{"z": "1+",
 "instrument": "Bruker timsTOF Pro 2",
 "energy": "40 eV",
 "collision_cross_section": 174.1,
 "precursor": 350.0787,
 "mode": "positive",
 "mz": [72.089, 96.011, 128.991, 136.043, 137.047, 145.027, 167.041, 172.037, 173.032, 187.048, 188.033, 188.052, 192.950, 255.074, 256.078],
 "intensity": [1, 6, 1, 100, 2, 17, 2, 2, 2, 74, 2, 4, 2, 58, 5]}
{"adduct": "[M+H]+", "formula": "C13H14F3N3O3S", "smiles": "CC(C)(NS(C)(=O)=O)c1nc(-c2cccc(C(F)(F)F)c2)no1"}
